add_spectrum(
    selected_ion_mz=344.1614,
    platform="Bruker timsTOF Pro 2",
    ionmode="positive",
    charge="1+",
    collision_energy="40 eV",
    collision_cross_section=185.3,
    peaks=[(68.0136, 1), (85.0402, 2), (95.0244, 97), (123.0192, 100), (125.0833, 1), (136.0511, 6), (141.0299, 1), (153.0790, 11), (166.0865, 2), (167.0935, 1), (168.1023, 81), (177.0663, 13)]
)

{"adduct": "[M+H]+", "precursor_ion": "C18H22N3O4+", "formula": "C18H21N3O4", "rdbe": "10", "groups": "amide, methoxy, benzene ring", "smiles": "COc1cc(OC)cc(N(C)C(=O)c2cnc(OCC3CC3)cn2)c1"}
